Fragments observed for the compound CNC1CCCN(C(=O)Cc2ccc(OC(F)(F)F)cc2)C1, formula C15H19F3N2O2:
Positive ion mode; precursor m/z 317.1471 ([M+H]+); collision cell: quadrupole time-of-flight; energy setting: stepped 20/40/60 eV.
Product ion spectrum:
**+++ >30%** 317.1480 [C15H20F3N2O2+] / 286.1062 [C14H15F3NO2+] / 175.0375 [C8H6F3O+] / 84.0820 [C5H10N+]
**++ 5-30%** 109.0458
